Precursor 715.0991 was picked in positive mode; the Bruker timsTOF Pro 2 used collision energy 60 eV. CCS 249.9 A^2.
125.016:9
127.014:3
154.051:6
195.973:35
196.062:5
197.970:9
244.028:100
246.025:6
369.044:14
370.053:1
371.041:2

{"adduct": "[2M+Na]+", "neutral_mass": "346.0543", "formula": "C17H15ClN2O2S", "groups": "benzene ring; aryl chloride", "smiles": "Cc1cccc(-c2noc(CS(=O)Cc3ccccc3Cl)n2)c1"}
